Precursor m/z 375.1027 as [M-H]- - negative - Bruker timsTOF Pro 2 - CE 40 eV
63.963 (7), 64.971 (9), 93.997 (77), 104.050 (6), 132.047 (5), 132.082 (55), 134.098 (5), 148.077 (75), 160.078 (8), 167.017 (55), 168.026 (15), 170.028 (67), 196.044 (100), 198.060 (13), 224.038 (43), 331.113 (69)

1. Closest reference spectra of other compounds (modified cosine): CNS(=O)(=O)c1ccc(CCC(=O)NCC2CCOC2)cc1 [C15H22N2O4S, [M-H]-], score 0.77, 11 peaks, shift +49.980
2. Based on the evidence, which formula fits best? C18H20N2O5S
3. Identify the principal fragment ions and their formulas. 196.044 C9H10NO2S-; 148.077 C9H10NO-; 93.997 CH4NO2S-
4. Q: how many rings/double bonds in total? 10
5. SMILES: CNS(=O)(=O)c1ccc(CCC(=O)NCc2ccc(C(=O)O)cc2)cc1
